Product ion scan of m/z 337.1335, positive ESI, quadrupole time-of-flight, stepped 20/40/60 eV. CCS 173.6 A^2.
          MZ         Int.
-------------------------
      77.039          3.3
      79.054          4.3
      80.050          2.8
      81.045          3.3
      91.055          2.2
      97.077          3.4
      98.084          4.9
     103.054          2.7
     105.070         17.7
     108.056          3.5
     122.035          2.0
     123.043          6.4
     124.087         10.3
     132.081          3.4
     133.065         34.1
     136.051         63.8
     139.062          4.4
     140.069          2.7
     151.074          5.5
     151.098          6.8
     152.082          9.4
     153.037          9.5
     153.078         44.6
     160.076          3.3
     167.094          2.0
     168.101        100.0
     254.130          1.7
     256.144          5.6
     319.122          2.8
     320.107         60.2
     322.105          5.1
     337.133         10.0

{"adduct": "[M+H]+", "neutral_mass": "336.1256", "precursor_ion": "C15H21N4O3S+", "neutral_losses": "H3N (ammonia) to 320.107", "formula": "C15H20N4O3S", "rdbe": "8", "smiles": "Cc1ccc(S(=O)(=O)Nc2c(C(C)C)n[nH]c2C(N)=O)cc1C", "name": "4-(3,4-dimethylbenzenesulfonamido)-3-(propan-2-yl)-1H-pyrazole-5-carboxamide"}
